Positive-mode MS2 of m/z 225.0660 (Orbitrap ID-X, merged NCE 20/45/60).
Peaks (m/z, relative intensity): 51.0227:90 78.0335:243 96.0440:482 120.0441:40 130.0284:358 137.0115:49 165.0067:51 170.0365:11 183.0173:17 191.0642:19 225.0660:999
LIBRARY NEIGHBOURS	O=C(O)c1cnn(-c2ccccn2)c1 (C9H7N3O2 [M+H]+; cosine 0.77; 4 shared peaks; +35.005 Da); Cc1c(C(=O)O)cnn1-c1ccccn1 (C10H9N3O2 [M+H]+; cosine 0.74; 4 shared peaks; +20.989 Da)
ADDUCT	[M+H-H2O]+
FORMULA	C13H10N2O3
FRAGMENTS	130.0284 C8H4NO+, 120.0441 C7H6NO+, 78.0335 C5H4N+
SMILES	O=C(O)c1ccccc1C(=O)Nc1ccccn1
NAME	2-[(pyridin-2-yl)carbamoyl]benzoic acid
